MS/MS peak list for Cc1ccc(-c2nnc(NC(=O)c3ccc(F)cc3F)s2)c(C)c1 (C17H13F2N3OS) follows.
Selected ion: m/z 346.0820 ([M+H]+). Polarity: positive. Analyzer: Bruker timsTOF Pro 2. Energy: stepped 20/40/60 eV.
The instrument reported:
# m/z intensidad asignación
113.021 17 C6H3F2+
117.058 4
132.082 17
141.016 72
346.084 100 C17H14F2N3OS+
Collision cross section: 175.9
